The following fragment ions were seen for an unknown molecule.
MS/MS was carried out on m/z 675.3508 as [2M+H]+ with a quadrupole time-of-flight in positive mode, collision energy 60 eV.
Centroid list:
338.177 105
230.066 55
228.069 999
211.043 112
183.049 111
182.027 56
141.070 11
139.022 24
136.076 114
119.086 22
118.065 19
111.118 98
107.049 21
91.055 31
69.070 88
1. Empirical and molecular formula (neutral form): C18H27NO3S
2. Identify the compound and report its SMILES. CCS(=O)(=O)c1ccc(CC(=O)NC2C(C)CCCC2C)cc1
